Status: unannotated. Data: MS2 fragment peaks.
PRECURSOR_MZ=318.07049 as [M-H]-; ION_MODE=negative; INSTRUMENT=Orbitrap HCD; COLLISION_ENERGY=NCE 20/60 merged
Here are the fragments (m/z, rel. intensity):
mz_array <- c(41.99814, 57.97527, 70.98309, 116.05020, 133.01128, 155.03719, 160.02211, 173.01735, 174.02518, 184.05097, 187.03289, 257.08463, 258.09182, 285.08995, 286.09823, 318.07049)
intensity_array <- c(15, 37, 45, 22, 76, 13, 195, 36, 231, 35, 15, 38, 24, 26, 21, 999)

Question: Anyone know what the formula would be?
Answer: C18H13N3OS
Question: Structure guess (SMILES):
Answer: O=c1cc(-c2ccccc2)[nH]n1-c1nc(-c2ccccc2)cs1
